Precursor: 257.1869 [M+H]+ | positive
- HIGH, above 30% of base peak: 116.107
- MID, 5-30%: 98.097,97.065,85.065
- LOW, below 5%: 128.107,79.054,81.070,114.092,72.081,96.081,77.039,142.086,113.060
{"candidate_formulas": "C13H24N2O3 (+3.6 ppm), C11H21FN6 (-6.0 ppm), C13H24F4 (-7.0 ppm)", "formula": "C13H24N2O3", "precursor_ion": "C13H25N2O3+", "smiles": "CC1(C)CN(C(=O)C2(CN)CCOCC2)CCO1", "instrument": "Bruker timsTOF Pro 2", "collision_energy": "40 eV", "ccs": "161.4"}
